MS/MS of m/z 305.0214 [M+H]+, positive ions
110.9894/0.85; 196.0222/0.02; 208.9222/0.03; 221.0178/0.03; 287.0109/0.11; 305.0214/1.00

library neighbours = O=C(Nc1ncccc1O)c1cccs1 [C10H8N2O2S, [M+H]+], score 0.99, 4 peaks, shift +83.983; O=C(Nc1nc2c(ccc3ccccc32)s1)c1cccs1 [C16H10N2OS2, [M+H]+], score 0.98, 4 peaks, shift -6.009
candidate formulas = C8H8F4N2O4S (+0.1 ppm), C14H9FN2OS2 (+0.3 ppm), C13H11ClF2O2S (+1.6 ppm), C13H8N2O5S (-4.2 ppm); 38 CHNOPSFCl formulas within 5 ppm
formula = C14H9FN2OS2
fragments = 287.0109 C14H8FN2S2+, 110.9894 C5H3OS+
neutral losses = H2O (water) to 287.0109
rdbe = 11
groups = amide; benzene ring; thiophene; thiazole; aryl fluoride
smiles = c1cc(-c2csc(NC(=O)c3cccs3)n2)ccc1F
instrument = Orbitrap ID-X
collision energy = NCE 20
